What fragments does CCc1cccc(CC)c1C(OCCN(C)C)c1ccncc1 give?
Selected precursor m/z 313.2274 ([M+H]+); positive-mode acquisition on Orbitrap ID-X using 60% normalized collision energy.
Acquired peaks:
strong (>30%): 180.081 [C13H10N+] 194.097 [C14H12N+] 195.104 [C14H13N+] 208.112 [C15H14N+] 209.120 [C15H15N+]
medium (5-30%): 110.060 [C6H8NO+] 168.094 169.101 [C13H13+] 207.105 [C15H13N+] 222.128 [C16H16N+] 224.144 [C16H18N+]
weak (<5%): 80.049 [C5H6N+] 119.086 [C9H11+] 154.078 178.078 [C14H10+] 196.112 [C14H14N+]
